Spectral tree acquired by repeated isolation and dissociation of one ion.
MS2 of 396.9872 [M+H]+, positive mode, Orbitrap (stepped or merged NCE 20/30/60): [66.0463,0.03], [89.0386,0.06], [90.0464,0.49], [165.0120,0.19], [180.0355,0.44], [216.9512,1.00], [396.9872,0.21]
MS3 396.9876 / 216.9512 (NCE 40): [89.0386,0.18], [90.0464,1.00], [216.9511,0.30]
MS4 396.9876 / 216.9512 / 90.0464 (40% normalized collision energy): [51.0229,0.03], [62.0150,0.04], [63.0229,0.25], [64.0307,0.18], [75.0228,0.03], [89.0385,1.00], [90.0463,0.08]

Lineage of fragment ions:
C15H14IN2OS+, minus C8H8N2OS gives C7H6I+, minus I gives C7H6+
Question: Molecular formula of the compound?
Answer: C15H13IN2OS
Question: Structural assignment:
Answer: c1(SCc2cccc(I)c2)nc2ccc(OC)cc2[nH]1
Question: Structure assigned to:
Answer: 2-{[(3-IODOPHENYL)METHYL]SULFANYL}-5-METHOXY-1H-1,3-BENZODIAZOLE
